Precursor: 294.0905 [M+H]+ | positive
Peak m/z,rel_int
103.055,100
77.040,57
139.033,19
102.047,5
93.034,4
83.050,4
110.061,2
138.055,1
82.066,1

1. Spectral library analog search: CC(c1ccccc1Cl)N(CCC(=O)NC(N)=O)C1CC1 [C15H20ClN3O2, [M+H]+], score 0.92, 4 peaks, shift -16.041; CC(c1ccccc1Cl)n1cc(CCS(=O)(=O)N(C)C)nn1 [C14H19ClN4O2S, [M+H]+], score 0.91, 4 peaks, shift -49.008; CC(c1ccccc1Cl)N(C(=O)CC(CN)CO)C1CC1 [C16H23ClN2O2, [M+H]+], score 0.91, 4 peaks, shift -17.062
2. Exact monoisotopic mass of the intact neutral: 293.0819
3. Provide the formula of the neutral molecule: C15H16ClNO3
4. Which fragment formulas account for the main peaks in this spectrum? 139.033 C8H8Cl+, 103.055 C8H7+, 102.047 C8H6+, 93.034 C6H5O+, 77.040 C6H5+
5. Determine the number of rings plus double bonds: 8
6. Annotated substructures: amide, alcohol, benzene ring, furan, aryl chloride
7. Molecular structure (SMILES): OCc1cc(C)c(C(=O)NC(C)c2ccc(Cl)cc2)o1
8. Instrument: Bruker timsTOF Pro 2
9. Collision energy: 60 eV
